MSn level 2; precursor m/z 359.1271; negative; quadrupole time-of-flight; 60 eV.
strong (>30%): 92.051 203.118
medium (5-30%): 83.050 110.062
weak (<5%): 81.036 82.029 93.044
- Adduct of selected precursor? [M+Cl]-
- Molecular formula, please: C18H20N4O2
- What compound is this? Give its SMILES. C1C(C(=O)Nc2ccccc2)CCCN1C(=O)Nc1ccncc1
- Chemical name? N3-phenyl-N1-(pyridin-4-yl)piperidine-1,3-dicarboxamide
